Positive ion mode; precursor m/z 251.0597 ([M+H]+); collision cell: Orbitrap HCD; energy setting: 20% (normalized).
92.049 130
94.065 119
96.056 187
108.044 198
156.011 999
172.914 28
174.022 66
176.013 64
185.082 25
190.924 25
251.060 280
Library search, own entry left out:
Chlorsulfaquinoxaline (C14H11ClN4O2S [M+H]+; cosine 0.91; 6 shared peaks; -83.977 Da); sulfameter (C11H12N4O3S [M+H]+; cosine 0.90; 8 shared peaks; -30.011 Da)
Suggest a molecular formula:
C10H10N4O2S
What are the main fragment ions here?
156.011 C6H6NO2S+, 96.056 C4H6N3+, 94.065 C6H8N+, 92.049 C6H6N+
m/z 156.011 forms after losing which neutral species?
C4H5N3
Which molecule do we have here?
sulfadiazine
Structure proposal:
n1cccnc1NS(=O)(=O)c1ccc(N)cc1
